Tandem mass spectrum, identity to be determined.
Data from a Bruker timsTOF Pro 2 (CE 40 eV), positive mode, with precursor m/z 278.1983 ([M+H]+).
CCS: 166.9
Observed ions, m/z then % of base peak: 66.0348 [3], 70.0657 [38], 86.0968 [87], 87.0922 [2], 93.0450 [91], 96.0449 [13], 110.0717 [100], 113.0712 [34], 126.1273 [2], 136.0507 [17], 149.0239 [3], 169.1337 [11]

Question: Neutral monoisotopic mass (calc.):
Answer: 277.1903
Question: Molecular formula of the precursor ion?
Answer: C14H24N5O+
Question: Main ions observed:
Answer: 113.0712 C5H9N2O+, 110.0717 C5H8N3+, 93.0450 C5H5N2+, 86.0968 C5H12N+, 70.0657 C4H8N+
Question: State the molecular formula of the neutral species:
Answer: C14H23N5O
Question: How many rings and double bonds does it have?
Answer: 6
Question: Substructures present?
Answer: tertiary amine; urea
Question: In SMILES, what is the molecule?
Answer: C(=O)(NCc1cnccn1)NCC1CCN1C(C)(C)C
